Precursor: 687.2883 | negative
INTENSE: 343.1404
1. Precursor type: [2M-H]-
2. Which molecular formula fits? C17H20N4O4
3. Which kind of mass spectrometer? Bruker timsTOF Pro 2
4. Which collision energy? 20 eV
5. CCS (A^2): 255.5
